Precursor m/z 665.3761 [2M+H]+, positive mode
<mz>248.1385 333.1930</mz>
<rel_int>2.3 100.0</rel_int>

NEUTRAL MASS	332.1848
FORMULA	C17H24N4O3
FRAGMENTS	333.1930 C17H25N4O3+
SMILES	CCC(C)Cc1nc(-c2cc(CN3CCOCC3)c[nH]c2=O)no1
NAME	3-[5-(2-methylbutyl)-1,2,4-oxadiazol-3-yl]-5-[(morpholin-4-yl)methyl]-1,2-dihydropyridin-2-one
INSTRUMENT	Bruker timsTOF Pro 2
COLLISION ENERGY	20 eV
CCS	256.5
